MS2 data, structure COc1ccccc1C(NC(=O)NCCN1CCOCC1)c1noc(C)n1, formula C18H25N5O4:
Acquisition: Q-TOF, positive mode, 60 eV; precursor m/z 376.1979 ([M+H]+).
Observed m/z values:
≤ 5 %: m/z 104.050 [C7H6N+], 121.053 [C5H5N4+], 131.050
5–30 %: m/z 70.065 [C4H8N+], 77.039 [C6H5+], 79.055 [C6H7+], 84.081 [C5H10N+], 113.072 [C5H9N2O+], 131.061 [C8H7N2+], 157.098 [C7H13N2O2+]
> 30 %: m/z 107.050 [C7H7O+], 114.092 [C6H12NO+]
